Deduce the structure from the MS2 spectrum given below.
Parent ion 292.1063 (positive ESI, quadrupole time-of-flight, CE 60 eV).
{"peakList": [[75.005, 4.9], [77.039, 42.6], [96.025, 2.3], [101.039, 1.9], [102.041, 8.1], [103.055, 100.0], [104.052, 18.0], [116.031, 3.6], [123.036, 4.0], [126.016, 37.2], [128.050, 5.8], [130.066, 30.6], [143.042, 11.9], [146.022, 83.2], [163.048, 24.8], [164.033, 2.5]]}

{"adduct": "[M+H]+", "formula": "C15H12F3N3", "name": "4-(1-{[5-(trifluoromethyl)pyridin-2-yl]amino}ethyl)benzonitrile", "smiles": "CC(Nc1ccc(C(F)(F)F)cn1)c1ccc(C#N)cc1"}
